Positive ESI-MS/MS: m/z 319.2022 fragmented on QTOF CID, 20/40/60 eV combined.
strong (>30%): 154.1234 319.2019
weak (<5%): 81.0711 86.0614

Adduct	[M+H]+
Formula	C18H26N2O3
Smiles	COc1ccc(NC(=O)CCN2CCOC3CCCCC32)cc1
